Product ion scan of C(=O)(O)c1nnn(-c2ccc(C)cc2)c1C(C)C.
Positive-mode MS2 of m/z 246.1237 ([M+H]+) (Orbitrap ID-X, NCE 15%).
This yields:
160.1121(538)|172.1123(181)|200.1072(232)|228.1134(60) (C13H14N3O+)|246.1239(999) (C13H16N3O2+)
